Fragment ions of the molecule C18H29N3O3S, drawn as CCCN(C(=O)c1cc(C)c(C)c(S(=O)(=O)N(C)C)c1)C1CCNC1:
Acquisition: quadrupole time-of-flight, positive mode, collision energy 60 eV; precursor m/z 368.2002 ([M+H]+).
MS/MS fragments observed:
77.0386 28 C6H5+
79.0544 7 C6H7+
91.0545 13
103.0545 92 C8H7+
105.0701 24 C8H9+
119.0496 36
131.0496 39 C9H7O+
133.0650 26 C9H9O+
137.0056 9 C7H5OS+
138.0138 30
139.0214 18 C7H7OS+
149.0060 66 C8H5OS+
166.0089 100
167.0162 38 C8H7O2S+
195.0123 27 C9H7O3S+
240.0702 17 C11H14NO3S+
